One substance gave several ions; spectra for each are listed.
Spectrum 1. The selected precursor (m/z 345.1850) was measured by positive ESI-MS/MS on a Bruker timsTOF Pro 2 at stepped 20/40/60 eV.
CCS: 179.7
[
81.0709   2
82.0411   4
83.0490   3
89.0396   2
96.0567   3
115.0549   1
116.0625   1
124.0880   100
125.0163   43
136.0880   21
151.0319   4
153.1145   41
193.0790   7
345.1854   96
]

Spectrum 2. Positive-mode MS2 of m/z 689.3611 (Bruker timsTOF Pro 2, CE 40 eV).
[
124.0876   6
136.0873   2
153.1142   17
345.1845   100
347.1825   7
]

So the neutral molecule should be 344.1777 from 345.1850 as [M+H]+; 344.1769 from 689.3611 as [2M+H]+.
{"formula": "C19H25ClN4", "fragments": "from the [M+H]+ precursor, 193.0790 C12H14Cl+, 153.1145 C7H13N4+, 125.0163 C7H6Cl+, 124.0880 C6H10N3+, 82.0411 C3H4N3+", "smiles": "Clc1cccc(C(NCc2nnc3n2CCCC3)C2CCCC2)c1", "name": "[(3-chlorophenyl)(cyclopentyl)methyl]({5H,6H,7H,8H-[1,2,4]triazolo[4,3-a]pyridin-3-yl}methyl)amine"}
